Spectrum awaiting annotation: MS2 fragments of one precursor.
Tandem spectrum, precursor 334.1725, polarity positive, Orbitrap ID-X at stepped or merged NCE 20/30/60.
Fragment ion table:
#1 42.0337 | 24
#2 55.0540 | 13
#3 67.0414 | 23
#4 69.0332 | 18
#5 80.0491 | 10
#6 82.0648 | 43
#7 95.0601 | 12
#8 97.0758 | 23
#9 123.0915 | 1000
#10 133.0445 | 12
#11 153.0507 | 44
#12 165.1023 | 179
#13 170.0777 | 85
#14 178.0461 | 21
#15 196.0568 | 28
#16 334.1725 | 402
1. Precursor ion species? [M+H]+
2. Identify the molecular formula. C18H21F2N3O
3. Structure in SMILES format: Cc1n[nH]c(C)c1C(C)CC(=O)N1CCc2c(F)ccc(F)c2C1
